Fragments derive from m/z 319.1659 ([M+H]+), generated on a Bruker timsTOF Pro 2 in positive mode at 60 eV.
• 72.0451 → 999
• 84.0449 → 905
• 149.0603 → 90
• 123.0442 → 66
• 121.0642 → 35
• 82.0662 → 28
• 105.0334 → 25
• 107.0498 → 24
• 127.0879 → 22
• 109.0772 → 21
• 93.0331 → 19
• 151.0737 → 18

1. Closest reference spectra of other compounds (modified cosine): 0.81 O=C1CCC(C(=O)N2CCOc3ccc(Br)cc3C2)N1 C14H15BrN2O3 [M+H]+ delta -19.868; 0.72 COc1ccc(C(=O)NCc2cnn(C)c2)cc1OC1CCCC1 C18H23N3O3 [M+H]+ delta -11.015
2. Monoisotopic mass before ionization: 318.1580
3. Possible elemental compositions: C8H24FN6O4P (+1.7 ppm), C17H22N2O4 (+2.1 ppm), C12H23ClN6O2 (+4.8 ppm); 33 CHNOPSFCl formulas within 10 ppm
4. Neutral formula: C17H22N2O4
5. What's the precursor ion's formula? C17H23N2O4+
6. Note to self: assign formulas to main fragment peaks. 149.0603 C9H9O2+, 123.0442 C7H7O2+, 121.0642 C8H9O+, 84.0449 C4H6NO+, 72.0451 C3H6NO+
7. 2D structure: CC1(C)Cc2cccc(OCCNC(=O)C3CCC(=O)N3)c2O1
